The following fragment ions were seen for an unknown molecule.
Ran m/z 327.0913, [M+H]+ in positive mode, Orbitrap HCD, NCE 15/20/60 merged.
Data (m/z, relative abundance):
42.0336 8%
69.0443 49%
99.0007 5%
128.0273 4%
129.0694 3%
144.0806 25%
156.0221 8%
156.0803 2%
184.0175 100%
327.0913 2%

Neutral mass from [M+H]+: 327.0913 - 1.0073 = 326.0840 Da.
Neutral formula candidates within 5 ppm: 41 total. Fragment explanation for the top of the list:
C8H16ClFN8OS 0.0 ppm, 100%
C14H8F2N8 +0.1 ppm, 92%
C16H14N4O2S +0.8 ppm, 100%
C24H10N2 -1.1 ppm, 92%
C13H15FN4O3S -2.7 ppm, 100%
Tied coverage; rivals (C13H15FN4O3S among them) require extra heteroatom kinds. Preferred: C16H14N4O2S, +0.8 ppm, RDBE 12.
Taking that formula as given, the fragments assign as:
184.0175 C6H6N3O2S+, loss of C10H9N
156.0221 C5H6N3OS+, loss of C11H9NO
144.0806 C10H10N+, loss of C6H5N3O2S
129.0694 C10H9+, loss of C6H6N4O2S
128.0273 C4H6N3S+, loss of C12H9NO2
42.0336 C2H4N+, loss of C14H11N3O2S
Rough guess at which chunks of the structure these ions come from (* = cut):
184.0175 *C(=O)CSc1nc(=O)c(C)n[nH]1
156.0221 *CSc1nc(=O)c(C)n[nH]1
144.0806 *Nc1ccc2ccccc2c1
129.0694 *c1ccc2ccccc2c1
All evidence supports C16H14N4O2S with the connectivity Cc1n[nH]c(SCC(=O)Nc2ccc3ccccc3c2)nc1=O.
